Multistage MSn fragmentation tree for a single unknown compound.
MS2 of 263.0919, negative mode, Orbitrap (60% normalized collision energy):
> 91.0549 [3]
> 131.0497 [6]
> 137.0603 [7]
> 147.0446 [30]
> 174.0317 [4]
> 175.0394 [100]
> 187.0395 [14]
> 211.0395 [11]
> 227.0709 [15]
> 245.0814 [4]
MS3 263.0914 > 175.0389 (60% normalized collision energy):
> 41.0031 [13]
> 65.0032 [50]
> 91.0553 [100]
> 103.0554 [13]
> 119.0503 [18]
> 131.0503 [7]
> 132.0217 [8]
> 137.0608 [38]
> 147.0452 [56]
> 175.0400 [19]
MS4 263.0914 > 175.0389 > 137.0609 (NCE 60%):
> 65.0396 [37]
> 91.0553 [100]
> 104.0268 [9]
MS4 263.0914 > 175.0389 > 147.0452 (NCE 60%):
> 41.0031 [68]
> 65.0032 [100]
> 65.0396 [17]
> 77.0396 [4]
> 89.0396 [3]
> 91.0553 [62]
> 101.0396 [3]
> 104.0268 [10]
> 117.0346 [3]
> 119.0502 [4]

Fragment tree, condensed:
C14H15O5- -(C4H8O2)-> C10H7O3- -(CO)-> C9H7O2-
Adduct	[M-H]-
Formula	C14H16O5
Class	Coumarins and derivatives
Np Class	Shikimates and Phenylpropanoids > Coumarins
Smiles	CC(C)(O)C(O)Cc1cc2ccc(=O)oc2cc1O
Name	(+)-Peusedanol
Main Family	Apiaceae
